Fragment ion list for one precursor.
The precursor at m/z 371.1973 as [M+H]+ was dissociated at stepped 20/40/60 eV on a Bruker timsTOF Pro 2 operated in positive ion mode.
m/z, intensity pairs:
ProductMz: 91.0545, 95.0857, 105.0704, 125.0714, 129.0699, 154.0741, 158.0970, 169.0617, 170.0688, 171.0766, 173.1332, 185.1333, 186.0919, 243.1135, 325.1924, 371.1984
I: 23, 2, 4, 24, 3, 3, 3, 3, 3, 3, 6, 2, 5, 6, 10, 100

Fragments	325.1924 C20H25N2O2+; 125.0714 C6H9N2O+; 91.0545 C7H7+
Diagnostic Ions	91.0545 = benzyl/tropylium
Formula	C21H26N2O4
Smiles	Cn1c(COC(=O)C2(Cc3ccccc3)CCCCC2)cc(=O)n(C)c1=O
